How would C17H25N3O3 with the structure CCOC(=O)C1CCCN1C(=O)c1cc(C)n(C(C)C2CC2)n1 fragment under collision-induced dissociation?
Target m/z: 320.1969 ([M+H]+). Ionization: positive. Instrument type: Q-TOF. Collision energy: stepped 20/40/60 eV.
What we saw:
>30%: [109.0405 [C5H5N2O+]	177.1031 [C10H13N2O+]	178.0983 [C9H12N3O+]	206.0933 [C10H12N3O2+]	246.1610 [C14H20N3O+]	252.1348 [C12H18N3O3+]	320.1976 [C17H26N3O3+]]
5-30%: [70.0663 [C4H8N+]	144.1028 [C7H14NO2+]]
Collision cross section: 178.3
